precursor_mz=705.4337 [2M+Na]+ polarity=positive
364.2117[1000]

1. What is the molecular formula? C19H27N5O
2. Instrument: Bruker timsTOF Pro 2
3. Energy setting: 60 eV
4. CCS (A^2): 257.4
